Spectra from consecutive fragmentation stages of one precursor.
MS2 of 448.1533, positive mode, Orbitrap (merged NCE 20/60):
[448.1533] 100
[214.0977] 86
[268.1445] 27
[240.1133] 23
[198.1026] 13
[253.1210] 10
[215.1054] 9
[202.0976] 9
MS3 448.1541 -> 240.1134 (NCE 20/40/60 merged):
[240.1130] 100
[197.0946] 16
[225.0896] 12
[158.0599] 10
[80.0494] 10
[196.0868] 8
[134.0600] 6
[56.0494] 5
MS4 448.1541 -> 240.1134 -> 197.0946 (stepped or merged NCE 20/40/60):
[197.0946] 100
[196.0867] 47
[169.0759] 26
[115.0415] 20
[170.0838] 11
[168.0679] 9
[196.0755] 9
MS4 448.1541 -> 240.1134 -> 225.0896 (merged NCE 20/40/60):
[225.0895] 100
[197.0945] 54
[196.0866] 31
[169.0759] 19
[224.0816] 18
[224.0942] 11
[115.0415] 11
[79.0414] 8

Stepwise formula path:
C24H23ClN5O2+ -(C10H9ClN2O)-> C14H14N3O+ -(C2H3O)-> C12H11N3+
C24H23ClN5O2+ -(C10H9ClN2O)-> C14H14N3O+ -(CH3)-> C13H11N3O+
Adduct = [M+H]+
Formula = C24H22ClN5O2
Smiles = COc1ccc(-c2cc(N3CCC(C(=O)Nc4cc(Cl)ccc4C#N)CC3)ncn2)cc1
